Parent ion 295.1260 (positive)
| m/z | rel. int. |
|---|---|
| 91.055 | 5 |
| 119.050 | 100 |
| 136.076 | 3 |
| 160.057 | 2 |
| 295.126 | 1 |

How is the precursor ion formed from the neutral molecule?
[M+H]+
Enter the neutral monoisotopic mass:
294.1180
Neutral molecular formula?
C15H16F2N2O2
Fragment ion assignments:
91.055 C7H7+
Structure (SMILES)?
Cc1ccc(C(=O)NC(C)(C)c2cc(C(F)F)on2)cc1
So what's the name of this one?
N-{2-[5-(difluoromethyl)-1,2-oxazol-3-yl]propan-2-yl}-4-methylbenzamide
MS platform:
Bruker timsTOF Pro 2
Which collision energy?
20 eV
Collision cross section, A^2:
166.8
